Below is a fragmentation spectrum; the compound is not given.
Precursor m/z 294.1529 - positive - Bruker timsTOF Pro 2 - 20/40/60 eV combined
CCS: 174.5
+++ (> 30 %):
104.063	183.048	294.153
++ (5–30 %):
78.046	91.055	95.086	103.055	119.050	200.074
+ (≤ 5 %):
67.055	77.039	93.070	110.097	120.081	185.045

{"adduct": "[M+H]+", "neutral_mass": "293.1449", "precursor_ion": "C16H24NO2S+", "fragments": "200.074 C9H14NO2S+; 183.048 C9H11O2S+; 120.081 C8H10N+; 104.063 C8H8+; 103.055 C8H7+; 95.086 C7H11+; 91.055 C7H7+; 78.046 C6H6+", "diagnostic_ions": "91.055 = benzyl/tropylium, 77.039 = phenyl", "formula": "C16H23NO2S", "rdbe": "6", "groups": "secondary amine; benzene ring", "smiles": "CS(=O)(=O)Cc1ccc(CNC2CC3CCC2C3)cc1"}
